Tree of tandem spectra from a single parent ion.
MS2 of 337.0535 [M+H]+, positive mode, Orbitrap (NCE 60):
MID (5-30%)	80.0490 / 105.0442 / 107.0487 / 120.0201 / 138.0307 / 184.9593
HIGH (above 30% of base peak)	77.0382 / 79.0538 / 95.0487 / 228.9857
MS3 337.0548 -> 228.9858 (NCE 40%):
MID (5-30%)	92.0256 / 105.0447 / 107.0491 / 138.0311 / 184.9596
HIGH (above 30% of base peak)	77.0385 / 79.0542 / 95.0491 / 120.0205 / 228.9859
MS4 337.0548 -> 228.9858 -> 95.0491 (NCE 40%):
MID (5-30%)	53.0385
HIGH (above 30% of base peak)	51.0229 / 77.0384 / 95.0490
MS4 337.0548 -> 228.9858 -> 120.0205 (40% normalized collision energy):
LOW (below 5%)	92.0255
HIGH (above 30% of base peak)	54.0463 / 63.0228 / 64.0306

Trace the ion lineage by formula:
C15H18BrN2O2+ -(C6H8N2)-> C9H10BrO2+
FORMULA: C15H17BrN2O2
SMILES: COc1cc(CNCc2ccncc2)cc(Br)c1OC
